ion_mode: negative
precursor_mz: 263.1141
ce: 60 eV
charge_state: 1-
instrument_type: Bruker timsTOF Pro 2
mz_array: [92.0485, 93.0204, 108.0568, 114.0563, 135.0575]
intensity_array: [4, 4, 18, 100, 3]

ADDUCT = [M-H]-
FORMULA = C12H16N4O3
GROUPS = carboxylic acid, amide, pyrrolidine
SMILES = n1nn(CC(=O)N2CCCC2C(=O)O)cc1C1CC1
